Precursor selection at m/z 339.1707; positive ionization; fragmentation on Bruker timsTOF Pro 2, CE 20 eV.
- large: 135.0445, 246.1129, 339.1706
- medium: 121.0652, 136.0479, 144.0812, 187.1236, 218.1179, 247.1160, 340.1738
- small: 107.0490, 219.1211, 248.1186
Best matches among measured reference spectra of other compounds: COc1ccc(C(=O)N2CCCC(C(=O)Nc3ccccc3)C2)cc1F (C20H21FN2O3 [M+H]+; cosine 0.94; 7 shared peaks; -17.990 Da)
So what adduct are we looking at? [M+H]+
What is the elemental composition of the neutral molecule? C20H22N2O3
Which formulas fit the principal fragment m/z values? 246.1129 C14H16NO3+, 218.1179 C13H16NO2+, 187.1236 C12H15N2+, 144.0812 C10H10N+, 135.0445 C8H7O2+
Any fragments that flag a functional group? 135.0445 = methylenedioxybenzyl or methoxybenzoyl
Which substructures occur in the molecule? amide, methoxy, benzene ring, piperidine
Structure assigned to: 1-(3-methoxybenzoyl)-N-phenylpiperidine-4-carboxamide
Identify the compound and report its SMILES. COc1cccc(C(=O)N2CCC(C(=O)Nc3ccccc3)CC2)c1
